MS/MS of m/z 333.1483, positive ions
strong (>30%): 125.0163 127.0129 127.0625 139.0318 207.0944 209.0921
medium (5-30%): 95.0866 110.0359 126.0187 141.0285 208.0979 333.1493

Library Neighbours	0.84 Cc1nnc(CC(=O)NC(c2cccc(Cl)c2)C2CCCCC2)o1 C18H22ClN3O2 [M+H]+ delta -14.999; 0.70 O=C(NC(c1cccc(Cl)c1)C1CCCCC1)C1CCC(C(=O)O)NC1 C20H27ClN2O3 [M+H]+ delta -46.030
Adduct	[M+H]+
Formula	C17H21ClN4O
Precursor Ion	C17H22ClN4O+
Fragments	207.0944 C13H16Cl+; 139.0318 C8H8Cl+; 127.0625 C4H7N4O+; 125.0163 C7H6Cl+; 95.0866 C7H11+
Smiles	Cc1n[nH]nc1C(=O)NC(c1cccc(Cl)c1)C1CCCCC1
Instrument	Bruker timsTOF Pro 2
Collision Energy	20 eV
Ccs	182.9
